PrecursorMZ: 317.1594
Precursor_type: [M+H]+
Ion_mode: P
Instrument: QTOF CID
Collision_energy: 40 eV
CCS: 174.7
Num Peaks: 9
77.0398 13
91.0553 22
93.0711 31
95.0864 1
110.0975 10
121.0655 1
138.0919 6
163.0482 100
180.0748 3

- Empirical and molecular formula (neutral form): C14H19F3N4O
- Give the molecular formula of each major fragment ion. 163.0482 C6H6F3N2+; 138.0919 C8H12NO+; 110.0975 C7H12N+
- RDBE: 6
- Which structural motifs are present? amide; primary amine; pyrazole; trifluoromethyl
- Which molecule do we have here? 6-amino-N-{[1-methyl-5-(trifluoromethyl)-1H-pyrazol-3-yl]methyl}bicyclo[3.2.0]heptane-3-carboxamide
- Structure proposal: Cn1nc(CNC(=O)C2CC3CC(N)C3C2)cc1C(F)(F)F
